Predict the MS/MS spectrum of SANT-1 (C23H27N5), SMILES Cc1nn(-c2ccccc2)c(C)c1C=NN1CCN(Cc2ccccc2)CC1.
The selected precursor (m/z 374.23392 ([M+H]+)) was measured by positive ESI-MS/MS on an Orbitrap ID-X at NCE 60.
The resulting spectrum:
91.05433 (int. 100) C7H7+
132.08104 (int. 37) C9H10N+
134.09668 (int. 36) C9H12N+
105.07005 (int. 35) C8H9+
72.08088 (int. 25) C4H10N+
175.12349 (int. 9) C11H15N2+
160.09988 (int. 8) C10H12N2+
118.06537 (int. 8) C8H8N+
103.05441 (int. 7) C8H7+
146.09672 (int. 6) C10H12N+
70.06522 (int. 5) C4H8N+
104.06222 (int. 5) C8H8+
120.08103 (int. 5) C8H10N+
185.10790 (int. 5) C12H13N2+
58.06526 (int. 4) C3H8N+
198.10315 (int. 4) C12H12N3+
144.08112 (int. 4) C10H10N+
130.06541 (int. 3) C9H8N+
117.05756 (int. 3) C8H7N+
56.04961 (int. 3) C3H6N+
